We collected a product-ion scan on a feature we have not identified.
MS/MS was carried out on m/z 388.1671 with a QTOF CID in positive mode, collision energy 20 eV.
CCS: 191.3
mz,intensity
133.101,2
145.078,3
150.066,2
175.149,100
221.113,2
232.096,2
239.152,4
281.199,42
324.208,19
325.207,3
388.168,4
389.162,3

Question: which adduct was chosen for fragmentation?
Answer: [M+Na]+
Question: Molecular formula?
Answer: C18H27N3O3S
Question: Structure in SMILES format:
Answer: CCCn1c(O)nnc1S(=O)(=O)Cc1c(C)cc(C(C)(C)C)cc1C
Question: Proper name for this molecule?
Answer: 5-[(4-tert-butyl-2,6-dimethylphenyl)methanesulfonyl]-4-propyl-4H-1,2,4-triazol-3-ol
